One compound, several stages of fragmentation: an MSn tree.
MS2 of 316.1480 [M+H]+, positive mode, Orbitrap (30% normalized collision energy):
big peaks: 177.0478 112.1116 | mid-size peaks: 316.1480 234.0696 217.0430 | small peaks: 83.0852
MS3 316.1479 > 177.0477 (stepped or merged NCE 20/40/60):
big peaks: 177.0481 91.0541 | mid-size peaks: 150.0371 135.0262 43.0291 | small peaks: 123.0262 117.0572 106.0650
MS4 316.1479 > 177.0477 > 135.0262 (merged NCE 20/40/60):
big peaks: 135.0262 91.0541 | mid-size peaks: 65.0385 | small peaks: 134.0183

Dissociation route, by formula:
C17H22N3OS+ -(C8H13NO)-> C9H9N2S+ -(CH2N2)-> C8H7S+
Q: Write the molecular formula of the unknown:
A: C17H21N3OS
Q: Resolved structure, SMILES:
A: O=C(CNC1CCCCC1)Nc1nc(-c2ccccc2)cs1
